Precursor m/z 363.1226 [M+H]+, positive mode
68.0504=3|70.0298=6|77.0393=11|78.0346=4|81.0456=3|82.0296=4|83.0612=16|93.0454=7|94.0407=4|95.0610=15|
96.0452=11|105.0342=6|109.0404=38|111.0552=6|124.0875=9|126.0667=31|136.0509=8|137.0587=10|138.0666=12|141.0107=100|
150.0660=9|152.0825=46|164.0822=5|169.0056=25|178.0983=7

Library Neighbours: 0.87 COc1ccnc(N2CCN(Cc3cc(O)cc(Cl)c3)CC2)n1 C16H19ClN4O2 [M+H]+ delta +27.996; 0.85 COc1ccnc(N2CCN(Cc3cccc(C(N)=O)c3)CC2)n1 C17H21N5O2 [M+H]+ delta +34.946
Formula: C17H19ClN4O3
Fragments: 152.0825 C7H10N3O+, 141.0107 C7H6ClO+, 109.0404 C5H5N2O+
Groups: carboxylic acid; methoxy; tertiary amine; benzene ring; piperazine; pyrimidine; aryl chloride
Smiles: O(C)c1ccnc(N2CCN(Cc3ccc(C(=O)O)c(Cl)c3)CC2)n1
Instrument: Bruker timsTOF Pro 2
Collision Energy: 60 eV
Ccs: 191.6
